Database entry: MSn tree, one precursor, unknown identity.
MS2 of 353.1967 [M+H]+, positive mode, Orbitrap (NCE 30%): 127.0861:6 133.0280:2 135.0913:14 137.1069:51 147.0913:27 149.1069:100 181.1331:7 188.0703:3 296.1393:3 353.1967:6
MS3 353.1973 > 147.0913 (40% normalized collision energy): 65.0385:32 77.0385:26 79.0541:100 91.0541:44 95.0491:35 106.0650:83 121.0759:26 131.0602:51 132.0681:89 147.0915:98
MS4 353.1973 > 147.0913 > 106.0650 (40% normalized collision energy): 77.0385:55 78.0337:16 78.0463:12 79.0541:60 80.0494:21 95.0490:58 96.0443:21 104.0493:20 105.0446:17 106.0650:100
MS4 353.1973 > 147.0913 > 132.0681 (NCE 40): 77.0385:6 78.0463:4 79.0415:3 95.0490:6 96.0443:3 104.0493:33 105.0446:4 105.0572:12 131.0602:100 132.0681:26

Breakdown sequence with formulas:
C20H25N4O2+ -(C11H14N2O2)-> C9H11N2+ -(C2H3N)-> C7H8N+
C20H25N4O2+ -(C11H14N2O2)-> C9H11N2+ -(CH3)-> C8H8N2+
Determine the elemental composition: C20H24N4O2. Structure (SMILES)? C1CCCc2nn(C)c(CNC(=O)c3cccc(C(=O)NC4CC4)c3)c21.
